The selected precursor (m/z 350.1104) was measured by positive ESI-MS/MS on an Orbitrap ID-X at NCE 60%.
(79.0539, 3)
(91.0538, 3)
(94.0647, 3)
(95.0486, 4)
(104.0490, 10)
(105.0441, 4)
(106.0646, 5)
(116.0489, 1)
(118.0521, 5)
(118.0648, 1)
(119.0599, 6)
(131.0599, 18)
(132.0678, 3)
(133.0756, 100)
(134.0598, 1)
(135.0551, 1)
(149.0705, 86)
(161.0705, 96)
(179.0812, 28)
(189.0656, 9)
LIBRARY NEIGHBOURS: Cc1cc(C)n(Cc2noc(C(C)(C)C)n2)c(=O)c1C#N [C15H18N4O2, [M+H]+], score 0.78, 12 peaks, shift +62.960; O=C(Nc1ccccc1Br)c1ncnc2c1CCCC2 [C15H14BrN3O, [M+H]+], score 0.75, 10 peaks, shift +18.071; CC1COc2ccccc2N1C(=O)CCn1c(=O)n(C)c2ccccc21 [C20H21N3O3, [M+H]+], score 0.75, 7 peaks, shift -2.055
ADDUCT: [M+H]+
FORMULA: C17H14F3N3O2
FRAGMENTS: 161.0705 C9H9N2O+; 149.0705 C8H9N2O+; 133.0756 C8H9N2+
SMILES: Cc1cc(C)n(CC(=O)Nc2ccccc2C(F)(F)F)c(=O)c1C#N
